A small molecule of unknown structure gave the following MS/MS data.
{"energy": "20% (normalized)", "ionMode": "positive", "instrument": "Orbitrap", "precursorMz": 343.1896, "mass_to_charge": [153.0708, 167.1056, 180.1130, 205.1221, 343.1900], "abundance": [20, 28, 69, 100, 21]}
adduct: [M]+
formula: C19H25N3O3
smiles: Cc1c(C)c2c(c(C)c1O)CCC(C)(C(=O)NCCn1cccn1)O2
